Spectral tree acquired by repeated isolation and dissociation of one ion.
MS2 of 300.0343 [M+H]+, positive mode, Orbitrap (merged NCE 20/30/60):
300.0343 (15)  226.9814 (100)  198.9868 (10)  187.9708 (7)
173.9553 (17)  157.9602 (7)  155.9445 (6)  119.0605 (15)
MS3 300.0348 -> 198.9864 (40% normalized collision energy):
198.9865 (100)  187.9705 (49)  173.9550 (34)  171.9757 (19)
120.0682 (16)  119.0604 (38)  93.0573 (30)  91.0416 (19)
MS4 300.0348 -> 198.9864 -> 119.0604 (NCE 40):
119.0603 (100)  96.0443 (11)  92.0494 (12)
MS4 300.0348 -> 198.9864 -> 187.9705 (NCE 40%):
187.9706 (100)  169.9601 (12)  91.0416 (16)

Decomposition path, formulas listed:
C11H15BrN3O2+ -(C4H7NO2)-> C7H8BrN2+ -(BrH)-> C7H7N2+
Formula	C11H14BrN3O2
Smiles	CN(C)c1ncc(Br)cc1C(=O)N1CC(O)C1
